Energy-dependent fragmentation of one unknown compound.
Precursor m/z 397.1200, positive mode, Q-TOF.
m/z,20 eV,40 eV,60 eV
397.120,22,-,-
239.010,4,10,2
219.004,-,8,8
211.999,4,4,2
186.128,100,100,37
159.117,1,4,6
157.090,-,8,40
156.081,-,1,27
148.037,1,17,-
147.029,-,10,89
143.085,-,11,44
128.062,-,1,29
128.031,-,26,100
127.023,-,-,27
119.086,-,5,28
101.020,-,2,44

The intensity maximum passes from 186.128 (C13H16N+) at low energy to 128.031 (C6H4F2N+) at high energy.
Adduct: [M+H]+
Formula: C19H19F3N2O2S
Smiles: CCc1ccc(C2=CCN(S(=O)(=O)c3cccnc3C(F)(F)F)CC2)cc1
